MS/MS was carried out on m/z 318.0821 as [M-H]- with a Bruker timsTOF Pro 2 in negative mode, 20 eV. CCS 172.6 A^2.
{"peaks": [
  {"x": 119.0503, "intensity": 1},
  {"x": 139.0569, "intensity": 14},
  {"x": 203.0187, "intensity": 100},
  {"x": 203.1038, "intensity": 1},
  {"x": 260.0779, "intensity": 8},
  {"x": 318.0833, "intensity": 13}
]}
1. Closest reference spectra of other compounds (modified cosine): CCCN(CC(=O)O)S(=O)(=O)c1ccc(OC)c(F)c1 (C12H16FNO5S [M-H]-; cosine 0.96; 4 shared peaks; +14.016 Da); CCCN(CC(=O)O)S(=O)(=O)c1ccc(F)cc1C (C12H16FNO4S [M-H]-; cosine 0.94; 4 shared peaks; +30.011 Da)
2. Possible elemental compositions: C13H18FNO5S (+1.3 ppm), C10H23Cl2N3O2S (+1.8 ppm), C10H22FNO5S2 (-9.3 ppm); 56 CHNOPSFCl formulas within 10 ppm
3. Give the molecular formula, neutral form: C13H18FNO5S
4. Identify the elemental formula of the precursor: C13H17FNO5S-
5. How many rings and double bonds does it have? 5
6. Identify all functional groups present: carboxylic acid; methoxy; sulfonamide; benzene ring; aryl fluoride
7. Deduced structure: CCCN(CC(=O)O)S(=O)(=O)c1ccc(OC)c(F)c1C
